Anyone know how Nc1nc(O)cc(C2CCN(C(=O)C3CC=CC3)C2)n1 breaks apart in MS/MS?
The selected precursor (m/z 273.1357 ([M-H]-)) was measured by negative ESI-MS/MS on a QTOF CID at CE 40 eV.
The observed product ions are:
**strong (> 30 %)** 137.072 [C7H9N2O-]
**medium (5–30 %)** 231.112; 179.094 [C8H11N4O-]; 230.130 [C13H16N3O-]; 107.061 [C6H7N2-]; 162.093 [C10H12NO-]; 105.046 [C6H5N2-]
